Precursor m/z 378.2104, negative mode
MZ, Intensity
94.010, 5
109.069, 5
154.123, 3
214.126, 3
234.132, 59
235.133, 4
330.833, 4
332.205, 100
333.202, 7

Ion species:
[M+HCOO]-
Formula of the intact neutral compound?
C17H29F2NO3
Which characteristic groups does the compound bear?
amide; alcohol
Elucidated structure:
O=C(NC(CCO)C1CCCCC1)C(F)(F)C1(O)CCCCC1
Instrument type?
Bruker timsTOF Pro 2
Collision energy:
stepped 20/40/60 eV
Collision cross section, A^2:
188.7
